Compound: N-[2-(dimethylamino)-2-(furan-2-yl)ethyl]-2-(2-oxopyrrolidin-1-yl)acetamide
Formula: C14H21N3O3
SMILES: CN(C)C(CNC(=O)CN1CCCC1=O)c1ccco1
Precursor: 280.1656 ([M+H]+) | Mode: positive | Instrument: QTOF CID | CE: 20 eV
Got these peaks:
• MZ=98.061; i=42; ann=C5H8NO+
• MZ=110.061; i=8; ann=C6H8NO+
• MZ=126.056; i=100; ann=C6H8NO2+
• MZ=235.109; i=43; ann=C12H15N2O3+
• MZ=280.167; i=11; ann=C14H22N3O3+
